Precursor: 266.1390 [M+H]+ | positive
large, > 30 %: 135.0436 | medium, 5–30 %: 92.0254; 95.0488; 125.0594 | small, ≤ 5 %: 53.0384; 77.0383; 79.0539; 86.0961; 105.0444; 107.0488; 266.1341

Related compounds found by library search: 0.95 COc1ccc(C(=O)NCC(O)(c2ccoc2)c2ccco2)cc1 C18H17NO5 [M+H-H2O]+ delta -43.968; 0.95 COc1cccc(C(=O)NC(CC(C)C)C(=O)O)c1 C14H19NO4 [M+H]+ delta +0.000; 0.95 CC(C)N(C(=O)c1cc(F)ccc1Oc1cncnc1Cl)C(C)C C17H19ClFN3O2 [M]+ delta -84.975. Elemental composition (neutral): C14H19NO4. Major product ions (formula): 135.0436 C8H7O2+, 125.0594 C7H9O2+, 95.0488 C6H7O+, 92.0254 C6H4O+, 86.0961 C5H12N+, 79.0539 C6H7+, 77.0383 C6H5+. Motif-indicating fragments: 135.0436 = methylenedioxybenzyl or methoxybenzoyl; 86.0961 = leucine/isoleucine immonium; 77.0383 = phenyl. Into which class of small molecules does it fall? Organic acids and derivatives > Carboxylic acids and derivatives > Amino acids, peptides, and analogues. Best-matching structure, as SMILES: COc1ccc(C(=O)NC(CC(C)C)C(=O)O)cc1. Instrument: Orbitrap ID-X. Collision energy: merged NCE 15/20/60.
